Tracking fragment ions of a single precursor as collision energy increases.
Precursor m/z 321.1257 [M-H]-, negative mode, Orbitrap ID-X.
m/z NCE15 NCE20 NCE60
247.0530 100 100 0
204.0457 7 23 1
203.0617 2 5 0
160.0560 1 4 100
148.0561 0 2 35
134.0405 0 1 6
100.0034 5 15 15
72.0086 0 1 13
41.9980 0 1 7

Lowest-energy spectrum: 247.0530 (C12H8FN2O3-) on top. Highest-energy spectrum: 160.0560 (C10H7FN-) on top.
Which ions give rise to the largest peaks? 247.0530 C12H8FN2O3-; 160.0560 C10H7FN-; 148.0561 C9H7FN-; 100.0034 C3H2NO3-; 72.0086 C2H2NO2-
Provide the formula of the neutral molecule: C16H19FN2O4
Putative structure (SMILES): CC(C)(C)OC(=O)NC(Cc1c[nH]c2ccc(F)cc12)C(=O)O
